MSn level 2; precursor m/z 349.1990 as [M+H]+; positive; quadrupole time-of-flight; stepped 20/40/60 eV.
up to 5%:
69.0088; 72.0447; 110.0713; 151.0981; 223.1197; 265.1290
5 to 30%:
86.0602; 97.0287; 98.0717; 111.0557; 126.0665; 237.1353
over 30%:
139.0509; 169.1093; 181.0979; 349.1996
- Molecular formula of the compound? C16H24N6O3
- Inferred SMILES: Cc1n[nH]c(C2CN(C(=O)CCCc3nc(C(C)C)no3)CCO2)n1
